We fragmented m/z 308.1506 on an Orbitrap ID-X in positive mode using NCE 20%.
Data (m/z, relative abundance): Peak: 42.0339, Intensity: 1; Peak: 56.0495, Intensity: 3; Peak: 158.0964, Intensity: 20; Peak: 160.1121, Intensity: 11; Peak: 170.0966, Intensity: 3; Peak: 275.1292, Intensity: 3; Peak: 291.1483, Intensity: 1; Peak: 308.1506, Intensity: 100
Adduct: [M+H]+
Neutral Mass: 307.1433
Precursor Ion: C17H18N5O+
Fragments: 275.1292 C17H15N4+; 160.1121 C11H14N+; 158.0964 C11H12N+
Formula: C17H17N5O
Smiles: c1ccc(C2(c3nc(-c4ccncn4)no3)CCNCC2)cc1
